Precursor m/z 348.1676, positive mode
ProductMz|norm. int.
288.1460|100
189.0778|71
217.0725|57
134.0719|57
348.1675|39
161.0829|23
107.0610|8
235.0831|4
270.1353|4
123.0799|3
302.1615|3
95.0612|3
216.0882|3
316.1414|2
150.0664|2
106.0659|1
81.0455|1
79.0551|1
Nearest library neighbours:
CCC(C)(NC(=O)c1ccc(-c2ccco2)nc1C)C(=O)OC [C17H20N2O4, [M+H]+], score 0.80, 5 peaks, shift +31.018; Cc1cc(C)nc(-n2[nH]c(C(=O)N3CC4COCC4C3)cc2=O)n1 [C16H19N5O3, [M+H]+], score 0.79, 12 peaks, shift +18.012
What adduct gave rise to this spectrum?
[M+H]+
Which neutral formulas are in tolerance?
C16H21N5O4 (+2.8 ppm), C16H21F4N3O (-5.0 ppm), C11H19F2N9O2 (-7.6 ppm); 48 CHNOPSFCl formulas within 10 ppm
Give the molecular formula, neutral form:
C16H21N5O4
Annotated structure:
COC(=O)C(NC(=O)c1cc(=O)n(-c2nc(C)cc(C)n2)[nH]1)C(C)C
Instrument:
Bruker timsTOF Pro 2
CE:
20/40/60 eV combined
Collision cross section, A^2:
188.4
